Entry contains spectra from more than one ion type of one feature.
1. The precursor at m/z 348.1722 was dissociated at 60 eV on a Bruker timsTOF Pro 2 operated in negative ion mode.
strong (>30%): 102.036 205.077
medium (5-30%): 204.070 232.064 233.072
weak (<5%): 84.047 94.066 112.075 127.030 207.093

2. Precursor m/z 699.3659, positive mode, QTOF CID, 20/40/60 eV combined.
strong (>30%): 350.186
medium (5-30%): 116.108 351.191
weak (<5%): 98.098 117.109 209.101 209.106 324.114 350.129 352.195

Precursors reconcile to 349.1795 from 348.1722 as [M-H]-; 349.1793 from 699.3659 as [2M+H]+.
{"formula": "C21H23N3O2", "fragments": "from the [2M+H]+ precursor, 350.186 C21H24N3O2+, 116.108 C6H14NO+", "smiles": "C1CC(O)CN(C(=O)Nc2c(-c3ccccc3)[nH]c3ccccc23)C1C"}
